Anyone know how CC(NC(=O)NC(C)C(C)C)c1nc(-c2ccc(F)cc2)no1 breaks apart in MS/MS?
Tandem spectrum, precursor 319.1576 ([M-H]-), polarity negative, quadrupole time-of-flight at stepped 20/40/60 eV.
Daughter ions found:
85.0413;100 155.1168;6 189.0451;11 189.0478;8
